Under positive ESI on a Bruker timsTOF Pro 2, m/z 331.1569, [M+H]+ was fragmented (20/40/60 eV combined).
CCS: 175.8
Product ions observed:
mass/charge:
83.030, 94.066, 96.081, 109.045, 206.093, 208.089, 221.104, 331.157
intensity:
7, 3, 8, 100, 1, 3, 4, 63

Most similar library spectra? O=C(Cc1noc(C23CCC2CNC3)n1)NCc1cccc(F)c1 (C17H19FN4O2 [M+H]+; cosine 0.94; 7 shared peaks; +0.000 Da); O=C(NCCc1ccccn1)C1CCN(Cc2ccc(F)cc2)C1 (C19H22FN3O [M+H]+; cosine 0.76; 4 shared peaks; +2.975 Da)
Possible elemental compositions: C17H19FN4O2 (+1.3 ppm), C12H19F5N4O (+5.2 ppm), C12H28ClN2O4P (+6.4 ppm), C14H29ClFO3P (-9.3 ppm), C13H15FN10 (+9.4 ppm); 51 CHNOPSFCl formulas within 10 ppm
Candidate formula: C17H19FN4O2
Major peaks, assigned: 221.104 C10H13N4O2+; 208.089 C10H11FN3O+; 109.045 C7H6F+; 96.081 C6H10N+; 94.066 C6H8N+
Suggested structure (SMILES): O=C(Cc1noc(C23CCC2CNC3)n1)NCc1ccccc1F
